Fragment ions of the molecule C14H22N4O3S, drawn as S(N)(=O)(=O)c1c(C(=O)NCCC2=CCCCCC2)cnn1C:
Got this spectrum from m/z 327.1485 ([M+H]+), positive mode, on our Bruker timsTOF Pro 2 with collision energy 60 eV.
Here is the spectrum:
mass,abundance,ion
67.030,3,
67.056,5,C5H7+
77.039,4,C6H5+
79.055,20,C6H7+
81.022,4,
81.071,42,C6H9+
94.040,8,C4H4N3+
109.040,4,C5H5N2O+
121.027,6,
122.035,16,C5H4N3O+
123.019,2,
124.051,27,C5H6N3O+
125.035,12,
139.992,8,C4H2N3OS+
155.999,4,C5H4N2O2S+
170.003,13,C5H4N3O2S+
188.013,100,
CCS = 175.5
